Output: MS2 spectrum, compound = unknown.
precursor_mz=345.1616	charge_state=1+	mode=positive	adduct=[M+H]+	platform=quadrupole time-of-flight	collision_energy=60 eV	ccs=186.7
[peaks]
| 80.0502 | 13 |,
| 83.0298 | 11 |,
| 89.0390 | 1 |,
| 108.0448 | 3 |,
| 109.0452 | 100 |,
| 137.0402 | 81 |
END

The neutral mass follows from [M+H]+ as 345.1616 - 1.0073 = 344.1543 Da.
Accurate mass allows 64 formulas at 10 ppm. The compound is C19H21FN2O3 (+2.0 ppm, 10 rings plus double bonds).
How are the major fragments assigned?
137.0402 C8H6FO+, loss of C11H16N2O2
109.0452 C7H6F+, loss of C12H16N2O3; fluorobenzyl
108.0448 C6H6NO+, loss of C13H16FNO2
Assign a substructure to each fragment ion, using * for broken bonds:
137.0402 *C(=O)c1ccc(C)c(F)c1
109.0452 *c1ccc(C)c(F)c1
108.0448 *Cc1ccnc(O*)c1
Structure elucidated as Cc1ccc(C(=O)NCc2ccnc(OC3CCOCC3)c2)cc1F; its formula is C19H21FN2O3.
